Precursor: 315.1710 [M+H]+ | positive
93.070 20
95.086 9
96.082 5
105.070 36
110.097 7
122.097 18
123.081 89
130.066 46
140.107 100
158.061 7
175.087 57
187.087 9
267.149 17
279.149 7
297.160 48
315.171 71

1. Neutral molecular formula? C18H22N2O3
2. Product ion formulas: 175.087 C10H11N2O+; 140.107 C8H14NO+; 123.081 C8H11O+
3. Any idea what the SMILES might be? N#CCc1ccccc1CC(=O)NC1CC(O)C12CCOCC2
4. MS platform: Bruker timsTOF Pro 2
5. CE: 20 eV
6. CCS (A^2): 169.3
